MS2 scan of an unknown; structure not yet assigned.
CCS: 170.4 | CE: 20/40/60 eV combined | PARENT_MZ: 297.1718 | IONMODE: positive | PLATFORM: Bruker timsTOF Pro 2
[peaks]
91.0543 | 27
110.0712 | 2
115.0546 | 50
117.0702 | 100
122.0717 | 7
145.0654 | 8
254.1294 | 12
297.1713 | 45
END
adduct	[M+H]+
formula	C17H20N4O
smiles	CN(Cc1nnc2n1CCC2)C(=O)C1(c2ccccc2)CC1
